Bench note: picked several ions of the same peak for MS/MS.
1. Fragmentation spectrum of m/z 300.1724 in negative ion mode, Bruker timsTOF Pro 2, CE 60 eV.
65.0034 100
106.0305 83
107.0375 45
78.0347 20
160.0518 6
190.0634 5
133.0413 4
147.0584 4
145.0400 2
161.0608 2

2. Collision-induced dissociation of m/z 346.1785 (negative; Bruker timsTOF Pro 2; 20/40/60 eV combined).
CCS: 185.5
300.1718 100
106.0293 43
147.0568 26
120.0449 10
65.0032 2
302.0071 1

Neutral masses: 301.1797 from 300.1724 as [M-H]-, 301.1803 from 346.1785 as [M+HCOO]-.
Top-ranked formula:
C17H23N3O2
Label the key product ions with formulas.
from the [M-H]- precursor, 190.0634 C9H8N3O2-, 160.0518 C8H6N3O-, 133.0413 C7H5N2O-, 78.0347 C5H4N-, 65.0034 C4HO-
Give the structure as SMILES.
Cc1cc(C(=O)NC2CCCCCCC2)c2c(C)noc2n1
